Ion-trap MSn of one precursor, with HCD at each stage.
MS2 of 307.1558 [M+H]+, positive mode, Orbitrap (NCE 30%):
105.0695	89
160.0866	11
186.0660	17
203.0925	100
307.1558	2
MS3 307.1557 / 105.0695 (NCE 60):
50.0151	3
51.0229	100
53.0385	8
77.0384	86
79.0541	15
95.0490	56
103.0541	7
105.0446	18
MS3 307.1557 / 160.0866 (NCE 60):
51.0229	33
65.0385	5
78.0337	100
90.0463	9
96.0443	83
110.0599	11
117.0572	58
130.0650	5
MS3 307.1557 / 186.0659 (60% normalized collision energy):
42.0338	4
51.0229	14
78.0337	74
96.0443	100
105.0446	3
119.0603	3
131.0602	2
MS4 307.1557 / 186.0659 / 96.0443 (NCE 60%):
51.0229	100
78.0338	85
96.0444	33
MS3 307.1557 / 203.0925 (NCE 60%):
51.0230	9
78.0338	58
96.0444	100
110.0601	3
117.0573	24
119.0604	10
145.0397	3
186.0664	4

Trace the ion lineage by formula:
C18H19N4O+, minus C10H10N4O gives C8H9+
C18H19N4O+, minus C9H9NO gives C9H10N3+
C18H19N4O+, minus C8H11N gives C10H8N3O+
C18H19N4O+, minus C8H8 gives C10H11N4O+
Formula	C18H18N4O
Smiles	c1ccccc1C(C)NC(=O)c1cnn(-c2ccccn2)c1C
